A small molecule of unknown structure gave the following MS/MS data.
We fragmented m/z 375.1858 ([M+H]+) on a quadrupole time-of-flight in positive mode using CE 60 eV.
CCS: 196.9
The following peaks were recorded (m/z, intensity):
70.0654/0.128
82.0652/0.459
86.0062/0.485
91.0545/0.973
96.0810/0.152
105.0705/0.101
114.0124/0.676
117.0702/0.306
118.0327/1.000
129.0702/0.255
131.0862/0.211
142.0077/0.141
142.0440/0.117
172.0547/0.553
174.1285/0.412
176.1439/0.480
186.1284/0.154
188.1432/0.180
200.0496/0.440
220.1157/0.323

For [M+H]+ the neutral molecule weighs 375.1858 - 1.0073 = 374.1785.
Neutral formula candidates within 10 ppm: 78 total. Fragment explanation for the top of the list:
C16H27FN4O3S -0.7 ppm, 94%
C17H31N2O3PS -2.1 ppm, 82%
C19H26N4O2S +2.3 ppm, 94%
C14H27ClN8S +4.6 ppm, 81%
Fragment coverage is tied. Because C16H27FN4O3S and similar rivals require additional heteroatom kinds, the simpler C19H26N4O2S is chosen (+2.3 ppm; RDBE 9).
Annotated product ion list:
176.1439 C12H18N+, loss of C7H9N3O2S
172.0547 C6H10N3OS+, loss of C13H17NO
118.0327 C4H8NOS+, loss of C15H19N3O
114.0124 C3H4N3S+, loss of C16H23NO2
91.0545 C7H7+, loss of C12H20N4O2S; benzyl/tropylium
86.0062 C3H4NS+, loss of C16H23N3O2
82.0652 C5H8N+, loss of C14H19N3O2S
Fragment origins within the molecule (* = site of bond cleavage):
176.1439 *N1CCC(Cc2ccccc2)CC1
172.0547 *CSc1nncn1CCOC
91.0545 *Cc1ccccc1
82.0652 *C1CCN(*)CC1
This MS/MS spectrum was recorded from COCCn1cnnc1SCC(=O)N1CCC(Cc2ccccc2)CC1, which has the formula C19H26N4O2S.
